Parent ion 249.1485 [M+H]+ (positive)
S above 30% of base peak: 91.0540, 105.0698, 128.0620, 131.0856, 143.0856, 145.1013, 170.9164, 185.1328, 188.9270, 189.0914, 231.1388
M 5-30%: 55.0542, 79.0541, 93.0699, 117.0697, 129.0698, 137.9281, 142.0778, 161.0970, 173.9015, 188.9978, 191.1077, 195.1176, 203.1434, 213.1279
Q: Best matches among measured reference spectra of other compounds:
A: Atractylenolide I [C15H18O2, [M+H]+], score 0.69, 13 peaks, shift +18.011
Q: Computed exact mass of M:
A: 248.1412
Q: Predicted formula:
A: C15H20O3
Q: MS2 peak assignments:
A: 231.1388 C15H19O2+, 189.0914 C12H13O2+, 185.1328 C14H17+, 145.1013 C11H13+, 143.0856 C11H11+, 128.0620 C10H8+, 105.0698 C8H9+, 91.0540 C7H7+
Q: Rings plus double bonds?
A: 6
Q: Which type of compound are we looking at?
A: Prenol lipids / Terpene lactones
Q: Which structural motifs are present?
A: lactone; epoxide
Q: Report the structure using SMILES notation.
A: C=C1C(=O)OC23C1CCC(C)C2CCC1(C)OC13
Q: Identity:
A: Arteannuin B
Q: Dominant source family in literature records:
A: Asteraceae
Q: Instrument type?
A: Orbitrap ID-X
Q: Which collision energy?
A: merged NCE 15/20/60
